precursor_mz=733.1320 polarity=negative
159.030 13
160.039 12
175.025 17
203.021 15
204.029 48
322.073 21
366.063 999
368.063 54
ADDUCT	[2M-H]-
FORMULA	C14H16F3NO5S
PRECURSOR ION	C28H31F6N2O10S2-
SMILES	O=C(O)c1cc(NS(=O)(=O)CCC2CCCO2)cc(C(F)(F)F)c1
NAME	3-[2-(oxolan-2-yl)ethanesulfonamido]-5-(trifluoromethyl)benzoic acid
INSTRUMENT	Bruker timsTOF Pro 2
COLLISION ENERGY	20/40/60 eV combined
CCS	246.0
